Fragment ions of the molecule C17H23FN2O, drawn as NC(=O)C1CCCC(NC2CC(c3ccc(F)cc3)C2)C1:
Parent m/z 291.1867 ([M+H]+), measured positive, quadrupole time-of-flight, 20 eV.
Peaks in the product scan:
minor (0-5%) | 83.0865 [C6H11+] 274.1610 [C17H21FNO+]
moderate (5-30%) | 149.0768 [C10H10F+]
major (30-100%) | 126.0922 [C7H12NO+] 291.1877 [C17H24FN2O+]
